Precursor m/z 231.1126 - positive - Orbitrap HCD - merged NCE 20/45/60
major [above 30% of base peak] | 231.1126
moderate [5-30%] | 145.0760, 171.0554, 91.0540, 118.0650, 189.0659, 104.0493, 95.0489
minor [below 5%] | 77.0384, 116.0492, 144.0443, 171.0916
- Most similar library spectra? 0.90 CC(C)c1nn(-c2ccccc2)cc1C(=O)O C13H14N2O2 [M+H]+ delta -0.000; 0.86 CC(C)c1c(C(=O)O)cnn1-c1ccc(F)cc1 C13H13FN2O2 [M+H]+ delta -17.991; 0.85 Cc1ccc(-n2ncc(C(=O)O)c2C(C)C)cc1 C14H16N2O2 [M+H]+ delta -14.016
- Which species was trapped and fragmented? [M+H]+
- Mass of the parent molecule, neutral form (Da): 230.1055
- From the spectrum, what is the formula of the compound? C13H14N2O2
- Formula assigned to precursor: C13H15N2O2+
- Main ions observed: 189.0659 C10H9N2O2+; 171.0554 C10H7N2O+; 145.0760 C9H9N2+; 77.0384 C6H5+
- Canonical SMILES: CC(C)c1c(C(=O)O)cnn1-c1ccccc1
